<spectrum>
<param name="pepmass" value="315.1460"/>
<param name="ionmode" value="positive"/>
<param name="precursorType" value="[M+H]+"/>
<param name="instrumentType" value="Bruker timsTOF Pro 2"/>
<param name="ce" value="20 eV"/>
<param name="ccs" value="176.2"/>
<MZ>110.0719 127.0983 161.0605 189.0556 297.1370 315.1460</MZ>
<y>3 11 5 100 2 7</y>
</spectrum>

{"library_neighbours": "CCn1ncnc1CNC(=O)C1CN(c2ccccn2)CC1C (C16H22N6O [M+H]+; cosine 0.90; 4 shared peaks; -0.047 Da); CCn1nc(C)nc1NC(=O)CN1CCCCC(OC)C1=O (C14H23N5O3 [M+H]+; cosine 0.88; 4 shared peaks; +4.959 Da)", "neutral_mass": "314.1379", "formula": "C16H18N4O3", "fragments": "189.0556 C11H9O3+; 161.0605 C10H9O2+; 127.0983 C5H11N4+", "smiles": "CCc1nc(CNC(=O)Cc2coc3cc(OC)ccc23)n[nH]1"}
